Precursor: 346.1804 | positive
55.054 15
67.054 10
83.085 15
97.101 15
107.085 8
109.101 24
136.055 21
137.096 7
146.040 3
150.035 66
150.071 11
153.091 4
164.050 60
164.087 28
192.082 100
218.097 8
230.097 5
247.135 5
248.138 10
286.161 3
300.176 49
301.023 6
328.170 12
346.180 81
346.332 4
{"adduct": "[M+H]+", "candidate_formulas": "C15H25ClFN5O (-0.1 ppm), C17H29Cl2N3 (-2.1 ppm), C20H24FNO3 (-2.6 ppm), C18H23F4NO (+4.5 ppm), C11H27N3O9 (-4.7 ppm); 22 CHNOPSFCl formulas within 5 ppm", "formula": "C20H24FNO3", "fragments": "300.176 C19H23FNO+, 192.082 C11H11FNO+, 164.087 C10H11FN+, 164.050 C9H7FNO+, 150.035 C8H5FNO+, 136.055 C8H7FN+, 109.101 C8H13+, 97.101 C7H13+", "neutral_losses": "CH2O2 (formic acid (or H2O + CO)) to 300.176", "rdbe": "9", "smiles": "CC1CCc2cc(F)ccc2N1C(=O)C12CCC(C)(C(=O)O1)C2(C)C", "instrument": "Orbitrap ID-X", "collision_energy": "stepped or merged NCE 20/30/60"}
